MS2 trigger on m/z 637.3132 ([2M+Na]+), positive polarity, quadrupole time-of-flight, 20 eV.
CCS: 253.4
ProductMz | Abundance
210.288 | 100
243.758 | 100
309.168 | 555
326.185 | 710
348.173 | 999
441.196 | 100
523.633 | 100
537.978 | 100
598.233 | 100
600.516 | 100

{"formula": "C17H25NO2S", "precursor_ion": "C34H50N2NaO4S2+"}
